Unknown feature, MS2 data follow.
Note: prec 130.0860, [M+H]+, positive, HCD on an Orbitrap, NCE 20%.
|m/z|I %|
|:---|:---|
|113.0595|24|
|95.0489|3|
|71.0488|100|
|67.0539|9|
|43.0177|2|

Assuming [M+H]+, what neutral mass results? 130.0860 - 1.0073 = 129.0787 Da.
C6H11NO2 (-2.0 ppm, RDBE 2) is the single formula within the 5 ppm limit.
MS2 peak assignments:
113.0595 C6H9O2+, loss of ammonia (H3N)
71.0488 C4H7O+, loss of C2H5NO
67.0539 C5H7+, loss of CH5NO2
Bond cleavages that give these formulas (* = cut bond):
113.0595 *C(C=C)CCC(=O)O
67.0539 *CCC(*)C=C
What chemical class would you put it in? Amino acids, peptides, and analogues
The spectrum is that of vigabatrin, C6H11NO2, SMILES C=CC(N)CCC(=O)O.
